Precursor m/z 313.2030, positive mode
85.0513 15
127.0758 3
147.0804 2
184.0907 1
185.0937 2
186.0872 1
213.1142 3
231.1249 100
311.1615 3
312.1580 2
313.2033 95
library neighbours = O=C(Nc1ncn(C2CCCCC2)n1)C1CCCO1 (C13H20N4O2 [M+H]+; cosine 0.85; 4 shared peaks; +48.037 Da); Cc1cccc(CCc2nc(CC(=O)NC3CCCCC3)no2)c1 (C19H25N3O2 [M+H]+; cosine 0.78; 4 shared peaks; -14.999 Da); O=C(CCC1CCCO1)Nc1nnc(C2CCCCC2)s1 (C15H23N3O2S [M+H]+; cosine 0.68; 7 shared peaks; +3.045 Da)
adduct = [M+H]+
formula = C18H24N4O
fragments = 231.1249 C12H15N4O+; 213.1142 C12H13N4+; 85.0513 C2H5N4+
smiles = O=C(CCCc1ccccc1)Nc1ncn(C2CCCCC2)n1
name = N-(1-cyclohexyl-1H-1,2,4-triazol-3-yl)-4-phenylbutanamide
instrument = Bruker timsTOF Pro 2
collision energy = 20 eV
ccs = 176.2
